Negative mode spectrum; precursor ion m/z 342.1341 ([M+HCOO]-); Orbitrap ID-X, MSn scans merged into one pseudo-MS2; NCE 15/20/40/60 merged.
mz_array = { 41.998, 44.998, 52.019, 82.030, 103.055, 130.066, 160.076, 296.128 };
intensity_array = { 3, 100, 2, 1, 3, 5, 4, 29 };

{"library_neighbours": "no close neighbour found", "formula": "C18H19NO3", "precursor_ion": "C19H20NO5-", "fragments": "296.128 C18H18NO3-; 160.076 C10H10NO-; 130.066 C9H8N-", "neutral_losses": "CH2O2 (formic acid from the adduct) to 296.128", "diagnostic_ions": "41.998 = cyanate", "class": "Phenylpropanoids and polyketides > Cinnamic acids and derivatives > Cinnamic acid amides", "name": "(-)-aegeline", "smiles": "COc1ccc(C(O)CNC(=O)C=Cc2ccccc2)cc1", "reported_from": "Aegle marmelos, Zanthoxylum coriaceum and others"}
